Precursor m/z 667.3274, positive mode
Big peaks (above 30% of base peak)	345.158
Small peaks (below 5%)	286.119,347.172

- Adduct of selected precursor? [2M+Na]+
- Neutral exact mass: 322.1681
- So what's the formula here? C20H22N2O2
- Which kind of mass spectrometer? Bruker timsTOF Pro 2
- Which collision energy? 60 eV
- Collision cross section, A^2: 264.4
